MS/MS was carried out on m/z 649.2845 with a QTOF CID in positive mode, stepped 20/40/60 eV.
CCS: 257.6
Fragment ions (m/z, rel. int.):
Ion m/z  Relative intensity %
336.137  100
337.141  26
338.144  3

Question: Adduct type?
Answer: [2M+Na]+
Question: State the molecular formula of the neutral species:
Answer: C19H20FNO2
Question: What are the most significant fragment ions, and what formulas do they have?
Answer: 336.137 C19H20FNNaO2+
